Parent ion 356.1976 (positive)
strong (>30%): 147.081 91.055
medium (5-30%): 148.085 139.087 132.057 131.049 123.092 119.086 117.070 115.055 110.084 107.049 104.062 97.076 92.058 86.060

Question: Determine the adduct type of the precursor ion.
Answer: [M+H]+
Question: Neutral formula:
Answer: C20H25N3O3
Question: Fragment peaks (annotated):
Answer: 147.081 C10H11O+, 132.057 C7H6N3+, 117.070 C9H9+, 115.055 C9H7+, 91.055 C7H7+
Question: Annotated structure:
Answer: COc1ccc2c(c1)C(C(=O)N1CCOCC1c1c(C)n[nH]c1C)CC2
Question: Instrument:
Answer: Bruker timsTOF Pro 2
Question: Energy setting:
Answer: 60 eV
Question: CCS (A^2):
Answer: 179.6
